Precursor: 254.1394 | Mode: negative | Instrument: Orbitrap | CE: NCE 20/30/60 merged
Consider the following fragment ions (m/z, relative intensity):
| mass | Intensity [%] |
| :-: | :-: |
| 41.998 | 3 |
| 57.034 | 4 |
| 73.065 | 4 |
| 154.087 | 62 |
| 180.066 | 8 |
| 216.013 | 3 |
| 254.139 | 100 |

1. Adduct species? [M-H]-
2. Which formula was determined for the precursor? C13H20NO4-
3. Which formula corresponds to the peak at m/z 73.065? C4H9O-
4. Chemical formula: C13H21NO4
5. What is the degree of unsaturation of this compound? 4
6. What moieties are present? carboxylic acid, carbamate, piperidine
7. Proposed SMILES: CC(C)(C)OC(=O)N1CCC2(CC1)CC2C(=O)O
